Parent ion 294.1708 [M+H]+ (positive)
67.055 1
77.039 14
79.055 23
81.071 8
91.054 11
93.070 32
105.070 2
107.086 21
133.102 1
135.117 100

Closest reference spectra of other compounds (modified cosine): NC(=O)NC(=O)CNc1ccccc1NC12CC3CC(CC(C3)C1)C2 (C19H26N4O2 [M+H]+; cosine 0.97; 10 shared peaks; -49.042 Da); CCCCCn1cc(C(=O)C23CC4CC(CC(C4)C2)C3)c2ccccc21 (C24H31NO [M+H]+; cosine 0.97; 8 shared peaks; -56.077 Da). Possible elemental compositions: C9H20F5N5 (-1.2 ppm), C16H23NO4 (+2.8 ppm), C14H25F2NOS (+3.5 ppm), C14H20FN5O (-5.7 ppm), C11H21F2N5O2 (-9.6 ppm); 15 CHNOPSFCl formulas within 10 ppm. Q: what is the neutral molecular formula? C16H23NO4. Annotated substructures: carboxylic acid; amide; alcohol; pyrrolidine. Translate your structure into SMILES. O=C(O)C1CC(O)CN1C(=O)C12CC3CC(CC(C3)C1)C2. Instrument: Bruker timsTOF Pro 2. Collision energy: 60 eV. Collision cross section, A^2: 166.3.
